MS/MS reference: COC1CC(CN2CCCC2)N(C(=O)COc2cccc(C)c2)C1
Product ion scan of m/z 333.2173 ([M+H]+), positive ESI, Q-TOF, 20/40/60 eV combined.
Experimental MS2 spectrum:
intense [above 30% of base peak]:
333.2177 [C19H29N2O3+],262.1445 [C15H20NO3+]
moderate [5-30%]:
125.0844 [C7H11NO+],84.0452 [C4H6NO+],97.0893 [C6H11N+]
faint [below 5%]:
82.0656 [C5H8N+],84.0813 [C5H10N+],83.0733 [C5H9N+],121.0658 [C8H9O+],114.0922 [C6H12NO+]
CCS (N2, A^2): 178.7
